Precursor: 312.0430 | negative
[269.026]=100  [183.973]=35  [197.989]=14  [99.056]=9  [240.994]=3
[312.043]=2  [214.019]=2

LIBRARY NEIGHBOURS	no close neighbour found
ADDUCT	[M-H]-
CANDIDATE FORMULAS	C12H13Cl2N5O (+1.8 ppm), C12H15ClF3NOS (-3.9 ppm), C9H10F3N3O6 (-6.0 ppm), C13H5F2N7O (-6.7 ppm); 69 CHNOPSFCl formulas within 10 ppm
FORMULA	C12H13Cl2N5O
GROUPS	amide, benzene ring, aryl chloride
SMILES	CCNC(=O)Cn1nnc(Cc2ccc(Cl)c(Cl)c2)n1
INSTRUMENT	Bruker timsTOF Pro 2
COLLISION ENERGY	20/40/60 eV combined
CCS	169.4
